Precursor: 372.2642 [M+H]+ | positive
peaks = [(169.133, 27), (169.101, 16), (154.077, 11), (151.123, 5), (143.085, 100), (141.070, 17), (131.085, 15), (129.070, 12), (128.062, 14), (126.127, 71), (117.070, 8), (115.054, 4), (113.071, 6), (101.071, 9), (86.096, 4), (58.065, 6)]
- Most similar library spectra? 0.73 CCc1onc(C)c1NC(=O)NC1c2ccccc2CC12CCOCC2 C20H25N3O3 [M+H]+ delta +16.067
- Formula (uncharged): C22H33N3O2
- Assign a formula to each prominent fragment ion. 169.133 C9H17N2O+; 143.085 C11H11+; 126.127 C8H16N+
- Output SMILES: CC(CN1CCCCC1)NC(=O)NC1c2ccccc2CC12CCOCC2
- Instrument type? Orbitrap ID-X
- Which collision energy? NCE 60
